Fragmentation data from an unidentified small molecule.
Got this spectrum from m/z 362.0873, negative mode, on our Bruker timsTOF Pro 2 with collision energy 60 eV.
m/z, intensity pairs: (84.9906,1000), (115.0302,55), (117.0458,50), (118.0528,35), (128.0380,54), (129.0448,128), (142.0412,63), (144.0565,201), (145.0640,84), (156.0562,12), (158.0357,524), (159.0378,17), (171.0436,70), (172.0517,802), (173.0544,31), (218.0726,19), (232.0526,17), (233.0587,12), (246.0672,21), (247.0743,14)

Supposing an [M-H]- ion, M works out to 362.0873 + 1.0073 = 363.0946 Da.
Elemental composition C16H12F3N5O2 (+0.7 ppm, RDBE 12), picked from 106 formulas within 10 ppm.
Consistent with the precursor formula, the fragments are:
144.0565 C8H6N3-, loss of C8H5F3N2O2
142.0412 C8H4N3-, loss of C8H7F3N2O2
84.9906 CF3O-, loss of C15H11N5O
Structure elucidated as Cc1ccc(-n2cnnn2)cc1NC(=O)c1ccc(OC(F)(F)F)cc1; its formula is C16H12F3N5O2.
